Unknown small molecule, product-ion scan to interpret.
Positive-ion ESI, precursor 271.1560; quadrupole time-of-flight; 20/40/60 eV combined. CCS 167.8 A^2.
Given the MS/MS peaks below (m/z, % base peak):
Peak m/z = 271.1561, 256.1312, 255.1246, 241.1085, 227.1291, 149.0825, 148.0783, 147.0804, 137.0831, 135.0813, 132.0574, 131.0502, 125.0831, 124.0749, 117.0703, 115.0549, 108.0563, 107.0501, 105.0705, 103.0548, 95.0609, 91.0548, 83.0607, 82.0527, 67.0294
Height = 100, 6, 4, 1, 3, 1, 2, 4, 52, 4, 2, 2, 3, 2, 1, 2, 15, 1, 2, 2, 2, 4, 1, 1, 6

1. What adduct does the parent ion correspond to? [M+H]+
2. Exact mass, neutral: 270.1481
3. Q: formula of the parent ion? C15H19N4O+
4. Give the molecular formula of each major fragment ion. 256.1312 C14H16N4O+; 137.0831 C6H9N4+; 135.0813 C9H11O+; 108.0563 C5H6N3+; 91.0548 C7H7+
5. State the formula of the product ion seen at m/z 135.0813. C9H11O+
6. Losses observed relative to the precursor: CH3 (a methyl radical) to 256.1312
7. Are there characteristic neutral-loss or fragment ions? 91.0548 = benzyl/tropylium
8. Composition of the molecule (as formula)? C15H18N4O
9. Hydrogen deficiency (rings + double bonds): 9
10. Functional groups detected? methoxy, benzene ring, pyrimidine
11. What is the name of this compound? 4-(7-methoxy-1,2,3,4-tetrahydroisoquinolin-2-yl)-6-methylpyrimidin-2-amine
12. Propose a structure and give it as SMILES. c1cc2c(cc1OC)CN(c1cc(C)nc(N)n1)CC2
